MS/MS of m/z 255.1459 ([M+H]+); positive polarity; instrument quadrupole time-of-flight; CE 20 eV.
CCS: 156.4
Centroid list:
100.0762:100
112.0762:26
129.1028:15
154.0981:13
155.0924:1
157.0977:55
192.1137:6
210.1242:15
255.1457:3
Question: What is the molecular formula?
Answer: C11H18N4O3
Question: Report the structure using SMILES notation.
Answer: CCc1nc(CN2CCOC(C)C2C(N)=O)no1
